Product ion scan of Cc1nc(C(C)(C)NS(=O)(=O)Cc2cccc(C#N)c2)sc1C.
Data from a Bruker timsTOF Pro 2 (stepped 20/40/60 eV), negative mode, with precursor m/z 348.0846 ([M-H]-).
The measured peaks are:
# m/z	abundance
63.963	0.05
77.966	0.02
78.035	0.07
81.976	0.04
102.035	0.02
112.023	1.00
130.066	0.06
235.055	0.40
348.085	0.92
